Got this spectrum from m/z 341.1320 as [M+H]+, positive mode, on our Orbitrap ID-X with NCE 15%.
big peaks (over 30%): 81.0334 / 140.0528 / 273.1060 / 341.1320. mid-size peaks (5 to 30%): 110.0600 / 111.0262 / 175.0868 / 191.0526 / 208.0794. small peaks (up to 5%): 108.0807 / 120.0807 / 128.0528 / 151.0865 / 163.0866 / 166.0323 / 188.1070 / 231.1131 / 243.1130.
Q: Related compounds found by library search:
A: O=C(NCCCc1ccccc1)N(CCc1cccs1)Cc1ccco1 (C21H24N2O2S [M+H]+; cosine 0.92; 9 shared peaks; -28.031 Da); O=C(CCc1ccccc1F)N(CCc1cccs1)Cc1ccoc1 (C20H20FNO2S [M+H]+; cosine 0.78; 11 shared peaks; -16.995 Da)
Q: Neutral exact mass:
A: 340.1245
Q: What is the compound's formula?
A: C19H20N2O2S
Q: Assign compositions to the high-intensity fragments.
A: 273.1060 C15H17N2OS+; 140.0528 C7H10NS+; 81.0334 C5H5O+
Q: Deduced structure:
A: c1ccc(CN(CCc2cccs2)C(=O)Nc2ccccc2C)o1
